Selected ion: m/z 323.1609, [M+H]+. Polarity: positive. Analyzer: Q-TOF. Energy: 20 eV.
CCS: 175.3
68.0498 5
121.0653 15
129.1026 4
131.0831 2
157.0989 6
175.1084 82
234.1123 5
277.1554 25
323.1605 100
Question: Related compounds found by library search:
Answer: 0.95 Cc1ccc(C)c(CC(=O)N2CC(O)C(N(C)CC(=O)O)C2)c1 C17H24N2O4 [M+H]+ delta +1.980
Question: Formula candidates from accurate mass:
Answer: C17H18N6O (-1.8 ppm), C16H22N2O5 (+2.3 ppm), C15H27ClO5 (-3.3 ppm), C14H19FN6O2 (-5.4 ppm); 37 CHNOPSFCl formulas within 10 ppm
Question: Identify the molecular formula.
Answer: C16H22N2O5
Question: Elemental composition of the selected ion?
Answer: C16H23N2O5+
Question: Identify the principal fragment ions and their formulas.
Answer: 277.1554 C15H21N2O3+; 234.1123 C13H16NO3+; 175.1084 C7H15N2O3+; 157.0989 C7H13N2O2+; 121.0653 C8H9O+
Question: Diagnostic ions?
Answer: 121.0653 = methoxybenzyl
Question: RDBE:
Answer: 7
Question: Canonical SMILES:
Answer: C(C(=O)N1CC(O)C(N(C)CC(=O)O)C1)c1ccc(OC)cc1
